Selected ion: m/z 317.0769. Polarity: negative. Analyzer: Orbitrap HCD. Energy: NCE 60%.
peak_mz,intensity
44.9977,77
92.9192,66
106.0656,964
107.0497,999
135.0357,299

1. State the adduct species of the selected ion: [M-H]-
2. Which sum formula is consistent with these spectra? C16H15FN2O2S
3. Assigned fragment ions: 107.0497 C7H7O-; 106.0656 C7H8N-
4. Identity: N-[(2-fluorophenyl)carbamothioyl]-2-(2-methylphenoxy)acetamide
5. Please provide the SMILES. Cc1ccccc1OCC(=O)NC(=S)Nc1ccccc1F
